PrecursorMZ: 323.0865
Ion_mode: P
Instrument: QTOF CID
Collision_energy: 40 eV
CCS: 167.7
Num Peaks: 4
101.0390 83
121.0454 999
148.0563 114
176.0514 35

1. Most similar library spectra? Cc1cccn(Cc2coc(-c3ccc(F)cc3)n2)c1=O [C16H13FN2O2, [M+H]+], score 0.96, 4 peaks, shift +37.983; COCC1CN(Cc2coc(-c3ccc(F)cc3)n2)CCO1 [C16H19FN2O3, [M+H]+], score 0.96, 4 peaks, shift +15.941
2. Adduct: [M+H]+
3. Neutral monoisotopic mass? 322.0787
4. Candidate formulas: C15H15FN2O3S (+1.5 ppm), C12H19ClF4OS (+3.4 ppm), C17H16ClFO3 (+6.3 ppm), C13H19ClO7 (-8.4 ppm), C11H11FN8OS (+9.8 ppm); 85 CHNOPSFCl formulas within 10 ppm
5. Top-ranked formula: C15H15FN2O3S
6. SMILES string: C(#C)CN(Cc1coc(-c2ccc(F)cc2)n1)S(=O)(=O)CC
